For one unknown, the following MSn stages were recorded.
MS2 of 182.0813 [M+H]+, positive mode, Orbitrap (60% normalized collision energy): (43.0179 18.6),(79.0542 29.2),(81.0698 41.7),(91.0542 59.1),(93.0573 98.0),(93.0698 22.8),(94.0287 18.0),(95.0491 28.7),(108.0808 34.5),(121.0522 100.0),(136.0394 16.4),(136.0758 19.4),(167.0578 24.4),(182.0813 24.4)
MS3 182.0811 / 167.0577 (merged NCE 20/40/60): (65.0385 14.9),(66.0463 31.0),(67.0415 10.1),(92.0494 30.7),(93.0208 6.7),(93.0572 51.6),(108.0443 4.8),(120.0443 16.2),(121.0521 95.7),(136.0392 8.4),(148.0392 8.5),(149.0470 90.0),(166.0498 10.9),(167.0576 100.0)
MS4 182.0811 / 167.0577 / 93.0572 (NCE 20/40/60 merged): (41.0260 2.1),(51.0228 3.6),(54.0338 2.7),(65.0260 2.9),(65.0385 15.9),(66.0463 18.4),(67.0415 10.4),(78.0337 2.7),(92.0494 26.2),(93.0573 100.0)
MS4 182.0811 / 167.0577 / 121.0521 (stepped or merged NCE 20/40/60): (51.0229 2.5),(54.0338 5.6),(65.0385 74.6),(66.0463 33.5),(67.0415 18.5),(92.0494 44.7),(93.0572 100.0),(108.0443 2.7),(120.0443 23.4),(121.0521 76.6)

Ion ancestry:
C9H12NO3+, minus CH3 gives C8H9NO3+, minus C2H2O3 gives C6H7N+
C9H12NO3+, minus CH3 gives C8H9NO3+, minus CH2O2 gives C7H7NO+
Which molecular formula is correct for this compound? C9H11NO3
Proposed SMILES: CC(C)c1ccc(C(=O)O)c(=O)[nH]1
